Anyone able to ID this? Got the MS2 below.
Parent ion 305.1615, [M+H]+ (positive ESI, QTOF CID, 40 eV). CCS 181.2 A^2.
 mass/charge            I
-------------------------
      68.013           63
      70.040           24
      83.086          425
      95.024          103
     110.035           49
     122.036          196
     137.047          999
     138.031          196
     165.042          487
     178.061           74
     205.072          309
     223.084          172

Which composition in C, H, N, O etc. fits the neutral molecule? C15H20N4O3. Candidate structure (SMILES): CCC(OC1CCCCC1)c1nc(-c2cc(O)ncn2)no1.
